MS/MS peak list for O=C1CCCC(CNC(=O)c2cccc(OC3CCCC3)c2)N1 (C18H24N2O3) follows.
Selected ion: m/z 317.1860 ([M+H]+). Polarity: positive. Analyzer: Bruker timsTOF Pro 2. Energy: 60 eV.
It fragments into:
strong: [93.034 121.029]
medium: [65.039]
weak: [174.080]
